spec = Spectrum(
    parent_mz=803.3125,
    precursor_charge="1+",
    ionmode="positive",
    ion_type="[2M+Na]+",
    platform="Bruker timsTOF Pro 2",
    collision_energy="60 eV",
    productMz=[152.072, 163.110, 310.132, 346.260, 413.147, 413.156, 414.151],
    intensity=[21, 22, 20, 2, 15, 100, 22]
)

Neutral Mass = 390.1613
Formula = C20H26N2O4S
Fragments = 152.072 C8H10NO2+
Smiles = Cc1ccc(C2CCCCCN2C(=O)c2cc(S(N)(=O)=O)cc(C)c2C)o1
